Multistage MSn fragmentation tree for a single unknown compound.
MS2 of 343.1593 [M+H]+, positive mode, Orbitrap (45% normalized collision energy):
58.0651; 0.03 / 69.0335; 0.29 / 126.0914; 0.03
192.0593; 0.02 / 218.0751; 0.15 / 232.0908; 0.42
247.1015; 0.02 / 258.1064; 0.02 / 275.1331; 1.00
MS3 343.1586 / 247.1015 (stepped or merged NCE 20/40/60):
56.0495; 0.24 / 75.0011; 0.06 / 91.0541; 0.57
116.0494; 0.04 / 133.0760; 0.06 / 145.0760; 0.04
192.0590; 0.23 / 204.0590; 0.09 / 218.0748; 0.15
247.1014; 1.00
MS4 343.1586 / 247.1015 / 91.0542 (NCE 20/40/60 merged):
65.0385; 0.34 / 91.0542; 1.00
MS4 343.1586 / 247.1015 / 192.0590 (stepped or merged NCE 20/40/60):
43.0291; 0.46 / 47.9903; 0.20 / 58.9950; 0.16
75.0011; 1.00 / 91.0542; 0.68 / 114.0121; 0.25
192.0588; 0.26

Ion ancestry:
C18H23N4OS+, minus C6H8O gives C12H15N4S+, minus C5H8N4S gives C7H7+
C18H23N4OS+, minus C6H8O gives C12H15N4S+, minus C3H5N gives C9H10N3S+
FORMULA: C18H22N4OS
SMILES: O=C(C1CC1)N1CCCN(c2nnc(Cc3ccccc3)s2)CC1
